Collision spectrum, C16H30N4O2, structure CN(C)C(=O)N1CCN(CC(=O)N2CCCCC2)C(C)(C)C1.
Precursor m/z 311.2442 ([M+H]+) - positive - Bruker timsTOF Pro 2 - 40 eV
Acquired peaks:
  Ion m/z    RA [%] Annotation
 169.1342       100 C9H17N2O+
 153.1028        79 C8H13N2O+
  72.0446        16   C3H6NO+
 124.0760        15  C7H10NO+
 113.0715         9  C5H9N2O+
 198.1608         8 C10H20N3O+
CCS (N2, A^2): 178.7
